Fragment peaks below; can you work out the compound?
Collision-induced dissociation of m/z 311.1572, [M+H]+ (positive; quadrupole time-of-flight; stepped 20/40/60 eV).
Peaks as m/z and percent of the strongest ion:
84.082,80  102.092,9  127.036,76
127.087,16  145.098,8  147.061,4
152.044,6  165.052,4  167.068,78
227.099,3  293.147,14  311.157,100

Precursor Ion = C16H21F2N2O2+
Fragments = 293.147 C16H19F2N2O+, 167.068 C10H9F2+, 127.087 C6H11N2O+, 127.036 C7H5F2+, 84.082 C5H10N+
Neutral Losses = H2O (water) to 293.147
Formula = C16H20F2N2O2
Groups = alcohol; urea; benzene ring; aryl fluoride
Smiles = c1(F)cc(F)cc2c1CCCC2NC(=O)NC1CCCC1O
